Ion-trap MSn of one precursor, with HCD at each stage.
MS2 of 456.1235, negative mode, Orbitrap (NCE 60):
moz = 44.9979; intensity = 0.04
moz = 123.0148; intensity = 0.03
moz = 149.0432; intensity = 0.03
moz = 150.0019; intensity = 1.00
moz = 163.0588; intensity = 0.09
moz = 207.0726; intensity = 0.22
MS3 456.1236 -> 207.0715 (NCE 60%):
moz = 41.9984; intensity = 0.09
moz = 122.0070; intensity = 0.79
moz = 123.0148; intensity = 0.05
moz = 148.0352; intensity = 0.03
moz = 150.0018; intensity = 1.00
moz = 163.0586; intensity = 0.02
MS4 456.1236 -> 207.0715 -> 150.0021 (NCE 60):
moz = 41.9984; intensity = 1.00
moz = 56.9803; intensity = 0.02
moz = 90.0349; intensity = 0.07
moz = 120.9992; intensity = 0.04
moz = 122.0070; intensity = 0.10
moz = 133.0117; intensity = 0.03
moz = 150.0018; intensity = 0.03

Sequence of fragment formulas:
C22H22N3O6S- -(C11H9N2O5)-> C11H13NOS- -(C4H9)-> C7H4NOS-
Give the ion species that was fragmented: [M+HCOO]-
What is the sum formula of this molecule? C21H21N3O4S
Which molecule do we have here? N-[4-({[5-(2H-1,3-BENZODIOXOL-5-YL)-1,3,4-OXADIAZOL-2-YL]METHYL}SULFANYL)PHENYL]PENTANAMIDE
Can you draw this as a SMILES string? CCCCC(=O)Nc1ccc(SCc2nnc(-c3ccc4c(c3)OCO4)o2)cc1
